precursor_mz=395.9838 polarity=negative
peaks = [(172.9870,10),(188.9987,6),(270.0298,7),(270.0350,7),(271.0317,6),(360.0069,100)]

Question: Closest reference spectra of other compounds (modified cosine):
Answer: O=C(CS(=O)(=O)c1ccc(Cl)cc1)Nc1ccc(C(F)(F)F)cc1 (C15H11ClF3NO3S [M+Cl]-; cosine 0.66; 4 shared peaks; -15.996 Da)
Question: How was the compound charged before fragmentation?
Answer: [M+Cl]-
Question: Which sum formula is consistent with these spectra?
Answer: C15H11ClF3NO2S
Question: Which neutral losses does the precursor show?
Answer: ClH (hydrogen chloride) to 360.0069
Question: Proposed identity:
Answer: 2-(4-chlorobenzenesulfinyl)-N-[4-(trifluoromethyl)phenyl]acetamide
Question: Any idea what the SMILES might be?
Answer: O=C(CS(=O)c1ccc(Cl)cc1)Nc1ccc(C(F)(F)F)cc1
Question: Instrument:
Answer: Bruker timsTOF Pro 2
Question: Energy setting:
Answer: 20 eV
Question: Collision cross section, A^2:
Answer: 180.1
